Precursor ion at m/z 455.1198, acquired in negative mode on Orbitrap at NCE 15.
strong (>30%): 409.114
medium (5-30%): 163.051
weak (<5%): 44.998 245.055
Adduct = [M+HCOO]-
Formula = C21H19FN4O2S
Fragments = 409.114 C21H18FN4O2S-, 163.051 C8H7N2O2-
Groups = amide, benzene ring, pyridine, thiophene, pyrazole, aryl fluoride
Smiles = Cc1nn(Cc2ccc(F)cc2)c2sc(C(=O)NCCc3ccc(=O)[nH]c3)cc12
